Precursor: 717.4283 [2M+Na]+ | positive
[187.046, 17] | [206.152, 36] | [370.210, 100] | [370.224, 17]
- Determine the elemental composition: C19H29N3O3
- Elucidated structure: COc1cccc(CNC(=O)N2CCCC2C2CC(C)CCC2O)n1
- Exam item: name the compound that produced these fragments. 2-(2-hydroxy-5-methylcyclohexyl)-N-[(6-methoxypyridin-2-yl)methyl]pyrrolidine-1-carboxamide
- Instrument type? Bruker timsTOF Pro 2
- Energy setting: 40 eV
- Collision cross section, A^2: 262.1
